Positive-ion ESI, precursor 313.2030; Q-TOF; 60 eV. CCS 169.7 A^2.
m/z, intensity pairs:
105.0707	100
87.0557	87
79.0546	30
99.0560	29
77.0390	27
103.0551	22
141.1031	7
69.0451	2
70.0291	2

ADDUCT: [M+H]+
FORMULA: C18H24N4O
SMILES: C(C1CC1)N(C(=O)NCCn1ccnc1)C(C)c1ccccc1
